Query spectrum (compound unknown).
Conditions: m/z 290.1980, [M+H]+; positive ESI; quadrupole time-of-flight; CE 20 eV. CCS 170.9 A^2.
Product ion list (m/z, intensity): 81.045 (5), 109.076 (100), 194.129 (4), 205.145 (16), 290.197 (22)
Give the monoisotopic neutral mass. 289.1903. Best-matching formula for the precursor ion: C15H24N5O+. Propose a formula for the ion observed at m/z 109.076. C6H9N2+. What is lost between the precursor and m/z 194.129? C5H8N2. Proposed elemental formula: C15H23N5O. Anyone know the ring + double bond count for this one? 7. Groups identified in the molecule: secondary amine; pyrazole. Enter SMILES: CCn1cc(CNC2CCOC2c2cnn(C)c2C)cn1. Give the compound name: (2R,3S)-2-(1,5-dimethyl-1H-pyrazol-4-yl)-N-[(1-ethyl-1H-pyrazol-4-yl)methyl]oxolan-3-amine.
